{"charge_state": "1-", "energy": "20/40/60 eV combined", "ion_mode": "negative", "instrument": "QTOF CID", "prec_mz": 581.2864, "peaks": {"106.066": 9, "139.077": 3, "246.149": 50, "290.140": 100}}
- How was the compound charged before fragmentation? [2M-H]-
- Which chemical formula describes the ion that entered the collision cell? C32H41N2O8-
- Anyone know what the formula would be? C16H21NO4
- How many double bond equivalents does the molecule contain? 7
- Substructures: carboxylic acid; amide; benzene ring
- Top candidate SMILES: Cc1cc(NC(=O)C2C(C)OC(C)C2C)ccc1C(=O)O
